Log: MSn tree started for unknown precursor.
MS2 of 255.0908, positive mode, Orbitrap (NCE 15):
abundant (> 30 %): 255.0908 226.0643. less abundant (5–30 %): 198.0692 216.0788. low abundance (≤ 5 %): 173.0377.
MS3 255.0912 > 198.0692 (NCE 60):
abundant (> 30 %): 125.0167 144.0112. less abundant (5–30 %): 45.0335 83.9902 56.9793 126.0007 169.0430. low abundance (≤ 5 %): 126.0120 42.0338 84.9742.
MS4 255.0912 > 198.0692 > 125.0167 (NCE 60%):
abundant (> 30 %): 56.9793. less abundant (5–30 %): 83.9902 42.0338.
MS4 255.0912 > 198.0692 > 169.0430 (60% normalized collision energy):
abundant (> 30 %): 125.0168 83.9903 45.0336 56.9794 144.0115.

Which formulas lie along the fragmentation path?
C10H15N4O2S+ -(C2H3NO)-> C8H12N3OS+ -(C3H7NO)-> C5H5N2S+
C10H15N4O2S+ -(C2H3NO)-> C8H12N3OS+ -(CH3N)-> C7H9N2OS+
1. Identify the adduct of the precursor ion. [M+H]+
2. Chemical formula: C10H14N4O2S
3. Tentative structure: NCCc1nc(C(=O)N2CCNC(=O)C2)cs1
